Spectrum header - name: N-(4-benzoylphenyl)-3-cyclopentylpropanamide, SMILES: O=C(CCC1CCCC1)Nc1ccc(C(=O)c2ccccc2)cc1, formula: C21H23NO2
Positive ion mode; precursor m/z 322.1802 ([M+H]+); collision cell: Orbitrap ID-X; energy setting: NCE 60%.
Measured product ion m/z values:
105.0331 / 1000
120.0440 / 453
95.0487 / 122
79.0538 / 101
198.0912 / 80
55.0539 / 37
77.0382 / 30
92.0491 / 23
121.0280 / 22
